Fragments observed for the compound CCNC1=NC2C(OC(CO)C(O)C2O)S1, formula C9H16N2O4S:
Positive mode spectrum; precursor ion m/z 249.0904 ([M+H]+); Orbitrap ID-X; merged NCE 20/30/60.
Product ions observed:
strong (>30%): 157.0432 [C6H9N2OS+] 171.0589 [C7H11N2OS+] 231.0802 [C9H15N2O3S+] 249.0906 [C9H17N2O4S+]
medium (5-30%): 56.0496 [C3H6N+] 59.9903 [CH2NS+] 84.0444 88.0216 [C3H6NS+] 101.0168 [C3H5N2S+] 114.0247 [C4H6N2S+] 129.0118 [C4H5N2OS+] 129.0482 [C5H9N2S+] 143.0639 [C6H11N2S+] 144.0657 [C6H10NO3+]
weak (<5%): 96.0444 [C5H6NO+] 115.0325 [C4H7N2S+]
